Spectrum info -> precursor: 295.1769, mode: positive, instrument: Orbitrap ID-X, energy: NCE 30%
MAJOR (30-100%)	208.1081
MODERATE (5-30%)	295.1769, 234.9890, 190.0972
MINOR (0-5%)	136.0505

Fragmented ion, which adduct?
[M+H]+
Neutral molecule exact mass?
294.1692
Determine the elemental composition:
C14H22N4O3
Precursor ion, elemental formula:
C14H23N4O3+
Canonical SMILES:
Cn1nc(C2CCCOC2)cc1NC(=O)N1CCCCO1
